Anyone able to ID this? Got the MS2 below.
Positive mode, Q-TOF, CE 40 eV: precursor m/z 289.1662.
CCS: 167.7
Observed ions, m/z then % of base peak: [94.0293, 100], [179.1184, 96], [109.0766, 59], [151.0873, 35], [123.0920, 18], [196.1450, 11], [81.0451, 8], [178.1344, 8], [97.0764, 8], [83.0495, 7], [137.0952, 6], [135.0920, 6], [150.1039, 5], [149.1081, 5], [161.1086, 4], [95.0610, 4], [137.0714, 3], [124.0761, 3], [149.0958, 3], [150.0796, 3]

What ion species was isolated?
[M+H]+
Which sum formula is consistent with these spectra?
C15H20N4O2
Q: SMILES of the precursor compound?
CCn1cc(C2OCCCC2NC(=O)c2cc[nH]c2)cn1
